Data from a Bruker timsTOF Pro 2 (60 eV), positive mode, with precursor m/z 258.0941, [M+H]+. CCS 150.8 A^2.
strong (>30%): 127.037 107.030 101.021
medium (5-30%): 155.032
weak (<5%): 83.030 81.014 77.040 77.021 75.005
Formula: C12H13F2NO3
Smiles: COC(=O)C(C)NC(=O)c1cc(C)c(F)cc1F
